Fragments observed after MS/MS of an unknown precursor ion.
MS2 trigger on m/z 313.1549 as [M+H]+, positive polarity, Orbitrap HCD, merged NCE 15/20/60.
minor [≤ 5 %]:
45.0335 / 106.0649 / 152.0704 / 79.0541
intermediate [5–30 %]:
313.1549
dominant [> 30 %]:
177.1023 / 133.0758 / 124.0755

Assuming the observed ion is [M+H]+, M is 313.1549 - 1.0073 = 312.1476 Da.
Even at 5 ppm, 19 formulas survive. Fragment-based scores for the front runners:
C18H20N2O3 +0.7 ppm, 100%
C15H21FN2O4 -2.9 ppm, 100%
C13H21ClN6O +3.5 ppm, 100%
C12H21N6O2P +4.0 ppm, 100%
Candidate C18H20N2O3 preferred (+0.7 ppm, RDBE 10); candidates such as C15H21FN2O4 achieve the same coverage only with more heteroatom kinds.
So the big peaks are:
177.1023 C10H13N2O+, loss of C8H8O2
133.0758 C8H9N2+, loss of C10H12O3
124.0755 C7H10NO+, loss of C11H11NO2
106.0649 C7H8N+, loss of C11H13NO3
45.0335 C2H5O+, loss of C16H16N2O2
Structural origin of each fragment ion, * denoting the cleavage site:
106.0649 *c1ncc(C)cc1C
The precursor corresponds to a C18H20N2O3 species with structure c1(C(=O)N2CCOc3cc(OC)ccc3C2)ncc(C)cc1C.
